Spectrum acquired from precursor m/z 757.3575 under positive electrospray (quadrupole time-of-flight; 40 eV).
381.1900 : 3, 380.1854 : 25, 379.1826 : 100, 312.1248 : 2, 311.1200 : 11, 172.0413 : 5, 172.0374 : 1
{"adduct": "[2M+H]+", "formula": "C23H23FN2O2", "rdbe": "13", "smiles": "C(CN(C(=O)c1ccc(-c2cnco2)cc1)C1CCCC1)c1ccc(F)cc1"}
